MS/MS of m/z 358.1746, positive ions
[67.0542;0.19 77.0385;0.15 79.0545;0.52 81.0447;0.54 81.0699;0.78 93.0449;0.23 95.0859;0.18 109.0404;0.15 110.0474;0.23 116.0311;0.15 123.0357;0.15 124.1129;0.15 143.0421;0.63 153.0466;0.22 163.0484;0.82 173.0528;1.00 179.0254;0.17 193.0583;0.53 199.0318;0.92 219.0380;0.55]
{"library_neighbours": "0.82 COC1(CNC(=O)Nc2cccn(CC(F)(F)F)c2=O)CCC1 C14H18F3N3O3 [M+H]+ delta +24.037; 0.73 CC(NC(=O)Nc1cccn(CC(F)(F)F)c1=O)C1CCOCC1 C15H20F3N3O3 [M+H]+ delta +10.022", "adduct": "[M+H]+", "formula": "C17H22F3N3O2", "precursor_ion": "C17H23F3N3O2+", "fragments": "219.0380 C8H6F3N2O2+; 199.0318 C8H5F2N2O2+; 193.0583 C7H8F3N2O+; 163.0484 C6H6F3N2+; 143.0421 C6H5F2N2+; 81.0699 C6H9+; 81.0447 C4H5N2+; 79.0545 C6H7+", "smiles": "CC(C)C1N(C(=O)Nc2cccn(CC(F)(F)F)c2=O)CC12CCC2", "instrument": "Bruker timsTOF Pro 2", "collision_energy": "60 eV", "ccs": "182.1"}
